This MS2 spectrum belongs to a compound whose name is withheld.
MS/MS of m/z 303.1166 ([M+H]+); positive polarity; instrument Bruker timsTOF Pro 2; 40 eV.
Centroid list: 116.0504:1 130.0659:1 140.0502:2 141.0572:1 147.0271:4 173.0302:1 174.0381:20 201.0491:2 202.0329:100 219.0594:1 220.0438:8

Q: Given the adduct [M+H]+, what is the neutral mass? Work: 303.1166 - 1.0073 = 302.1093 Da.
10 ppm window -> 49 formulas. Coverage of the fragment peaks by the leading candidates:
C10H17F3N2O5 +1.2 ppm, 96%
C16H18N2O2S +1.4 ppm, 99%
C8H22N4O4S2 +3.6 ppm, 72%
C9H21ClFN4O2P +6.1 ppm, 88%
C9H15FN8OS +6.5 ppm, 94%
We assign C16H18N2O2S, which fits the MS/MS peaks best (+1.4 ppm; RDBE = 9).
What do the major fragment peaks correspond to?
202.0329 C11H8NOS+, loss of C5H11NO
174.0381 C10H8NS+, loss of C6H11NO2
Output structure Cc1ccccc1-c1nc(C(=O)NC2CCC(O)C2)cs1, formula C16H18N2O2S.
